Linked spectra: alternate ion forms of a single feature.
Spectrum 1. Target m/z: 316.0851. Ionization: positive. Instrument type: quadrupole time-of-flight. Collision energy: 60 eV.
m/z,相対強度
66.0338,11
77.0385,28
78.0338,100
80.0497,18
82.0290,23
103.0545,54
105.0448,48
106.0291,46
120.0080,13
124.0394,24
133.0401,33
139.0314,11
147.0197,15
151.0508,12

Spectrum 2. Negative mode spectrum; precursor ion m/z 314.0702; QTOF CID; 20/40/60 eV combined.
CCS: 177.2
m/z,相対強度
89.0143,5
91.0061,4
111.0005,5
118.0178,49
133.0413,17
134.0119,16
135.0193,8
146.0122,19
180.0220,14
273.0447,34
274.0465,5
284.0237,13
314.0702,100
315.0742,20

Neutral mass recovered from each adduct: 315.0778 from 316.0851 as [M+H]+, 315.0775 from 314.0702 as [M-H]-.
- Formula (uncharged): C16H14ClN3O2
- MS2 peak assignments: from the [M-H]- precursor, 284.0237 C14H7ClN3O2-; 180.0220 C9H7ClNO-; 133.0413 C7H5N2O-; 111.0005 C6H4Cl-; 89.0143 C5HN2-
- What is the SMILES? n1cc(C(=O)NC(C)c2ccc(Cl)cc2)cc2c(C)noc12
